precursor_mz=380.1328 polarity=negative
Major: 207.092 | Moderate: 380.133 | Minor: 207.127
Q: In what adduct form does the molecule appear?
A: [M-H]-
Q: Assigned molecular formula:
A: C20H17F2N5O
Q: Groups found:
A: amide; benzene ring; imidazole; pyrazole
Q: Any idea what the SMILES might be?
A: Cn1ncc(NC(=O)C(c2ccccc2)n2cnc3ccccc32)c1C(F)F
Q: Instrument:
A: Orbitrap ID-X
Q: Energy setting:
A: 20% (normalized)
